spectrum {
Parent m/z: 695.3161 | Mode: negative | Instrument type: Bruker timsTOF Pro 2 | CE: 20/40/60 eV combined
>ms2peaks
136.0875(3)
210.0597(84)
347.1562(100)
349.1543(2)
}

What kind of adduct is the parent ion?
[2M-H]-
Proposed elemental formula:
C17H24N4O2S
Fragment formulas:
210.0597 C10H12NO2S-
In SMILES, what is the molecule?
Cc1nnc(C(NS(=O)(=O)c2ccc3c(c2)CCCC3)C(C)C)[nH]1
